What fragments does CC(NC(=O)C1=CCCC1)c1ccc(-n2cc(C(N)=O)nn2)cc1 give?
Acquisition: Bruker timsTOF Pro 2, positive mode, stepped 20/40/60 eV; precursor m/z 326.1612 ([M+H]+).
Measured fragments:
+++ (above 30% of base peak):
120.0816 [C8H10N+] 187.0876 170.0606 [C11H8NO+] 144.0815 [C10H10N+]
++ (5-30%):
115.0548 103.0547 [C8H7+] 146.0606 [C9H8NO+] 142.0658 [C10H8N+] 112.0762 [C6H10NO+] 128.0503 [C9H6N+] 215.0936 [C11H11N4O+] 95.0499 [C6H7O+] 77.0394 [C6H5+] 117.0704 143.0731 [C10H9N+] 118.0655 [C8H8N+]
CCS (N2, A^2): 191.4
